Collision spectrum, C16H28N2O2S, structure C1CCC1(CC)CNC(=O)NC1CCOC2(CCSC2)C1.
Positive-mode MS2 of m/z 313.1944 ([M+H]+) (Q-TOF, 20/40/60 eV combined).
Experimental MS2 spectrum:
peak_mz  norm. int.
74.061  0.11
79.055  0.08
93.070  0.16
97.011  0.13
105.070  0.26
113.043  0.08
114.128  0.11
127.058  0.15
139.059  0.11
157.069  0.31
157.134  1.00
174.095  0.81
313.195  0.41
Ion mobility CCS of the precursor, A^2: 179.2
